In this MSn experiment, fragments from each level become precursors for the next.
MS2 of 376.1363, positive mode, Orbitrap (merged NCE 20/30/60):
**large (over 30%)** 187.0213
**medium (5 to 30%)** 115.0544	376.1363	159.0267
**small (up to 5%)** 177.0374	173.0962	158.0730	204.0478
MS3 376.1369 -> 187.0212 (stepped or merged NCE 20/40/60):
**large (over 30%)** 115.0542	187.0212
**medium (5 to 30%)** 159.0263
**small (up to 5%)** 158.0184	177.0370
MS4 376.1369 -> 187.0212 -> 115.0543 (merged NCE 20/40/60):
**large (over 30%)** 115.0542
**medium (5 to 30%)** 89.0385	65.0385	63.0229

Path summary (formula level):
C23H22NO2S+ -(C12H15NO)-> C11H7OS+ -(C2OS)-> C9H7+
ADDUCT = [M+H-H2O]+
FORMULA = C23H23NO3S
SMILES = c1c(OC)ccc2c1CCCC2(O)CNC(=O)c1ccc(-c2ccsc2)cc1
